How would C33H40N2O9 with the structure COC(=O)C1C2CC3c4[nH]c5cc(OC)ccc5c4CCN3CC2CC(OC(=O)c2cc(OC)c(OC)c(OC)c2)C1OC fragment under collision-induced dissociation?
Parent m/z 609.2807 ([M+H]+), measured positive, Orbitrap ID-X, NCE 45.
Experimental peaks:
195.0656   100.0 | 174.0918   79.5 | 236.1288   10.9 | 192.1022   9.6 | 224.1286   4.2 | 365.1862   3.4 | 160.0760   3.3 | 188.1072   3.1 | 200.1076   3.1 | 204.1025   2.8 | 148.0760   2.6 | 397.2124   2.6
